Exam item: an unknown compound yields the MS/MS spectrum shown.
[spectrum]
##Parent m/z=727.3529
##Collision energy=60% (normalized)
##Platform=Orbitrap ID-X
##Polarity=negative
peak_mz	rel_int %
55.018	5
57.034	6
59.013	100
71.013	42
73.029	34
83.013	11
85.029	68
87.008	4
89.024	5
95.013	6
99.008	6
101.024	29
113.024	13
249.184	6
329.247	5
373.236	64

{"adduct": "[M+HCOO]-", "neutral_mass": "682.3564", "precursor_ion": "C36H55O15-", "fragments": "373.236 C23H33O4-, 113.024 C5H5O3-, 101.024 C4H5O3-, 85.029 C4H5O2-, 83.013 C4H3O2-, 73.029 C3H5O2-, 71.013 C3H3O2-, 59.013 C2H3O2-", "diagnostic_ions": "113.024 = hexuronic-acid or hexose ring fragment, 59.013 = acetate or sugar cross-ring ion", "formula": "C35H54O13", "np_class": "Terpenoids; Steroids; Cardenolides", "smiles": "CC1OC(OC2CCC3(C)C(CCC4C3CCC3(C)C(C5=CC(=O)OC5)CCC43O)C2)C(OC2OC(CO)C(O)C(O)C2O)C(O)C1O"}
